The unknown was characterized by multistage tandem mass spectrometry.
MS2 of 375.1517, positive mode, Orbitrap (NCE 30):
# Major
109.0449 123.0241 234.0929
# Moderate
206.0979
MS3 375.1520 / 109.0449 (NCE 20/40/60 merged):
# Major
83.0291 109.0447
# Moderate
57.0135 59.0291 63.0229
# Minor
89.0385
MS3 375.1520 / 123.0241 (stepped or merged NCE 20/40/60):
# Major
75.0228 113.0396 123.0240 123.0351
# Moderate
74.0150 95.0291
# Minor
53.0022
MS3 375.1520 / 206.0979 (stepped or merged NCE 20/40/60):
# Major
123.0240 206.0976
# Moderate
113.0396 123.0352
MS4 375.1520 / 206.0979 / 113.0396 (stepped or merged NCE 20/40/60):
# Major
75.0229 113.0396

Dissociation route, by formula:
C20H21F2N2O3+, minus C13H15FN2O3 gives C7H6F+
C20H21F2N2O3+, minus C13H17FN2O2 gives C7H4FO+
C20H21F2N2O3+, minus C8H8FNO2 gives C12H13FNO+
Adduct	[M+H]+
Formula	C20H20F2N2O3
Smiles	O=C(NOCc1ccc(F)cc1)C1CCCN(C(=O)c2ccc(F)cc2)C1
